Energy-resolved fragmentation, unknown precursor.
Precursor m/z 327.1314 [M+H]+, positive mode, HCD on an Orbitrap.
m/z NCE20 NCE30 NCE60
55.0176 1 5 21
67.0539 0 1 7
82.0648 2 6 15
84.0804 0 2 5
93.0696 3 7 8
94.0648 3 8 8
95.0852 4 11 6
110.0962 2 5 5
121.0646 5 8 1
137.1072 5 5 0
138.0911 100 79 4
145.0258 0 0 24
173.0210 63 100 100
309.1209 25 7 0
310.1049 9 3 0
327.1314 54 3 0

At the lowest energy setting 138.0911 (C8H12NO+) is the base peak; at the highest, 173.0210 (C8H4F3O+) is.
{"fragments": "309.1209 C16H16F3N2O+; 173.0210 C8H4F3O+; 145.0258 C7H4F3+; 138.0911 C8H12NO+; 95.0852 C7H11+; 82.0648 C5H8N+; 55.0176 C3H3O+", "formula": "C16H17F3N2O2", "smiles": "O=C1CCC(NC(=O)c2cccc(C(F)F)c2F)C2(CCC2)N1"}
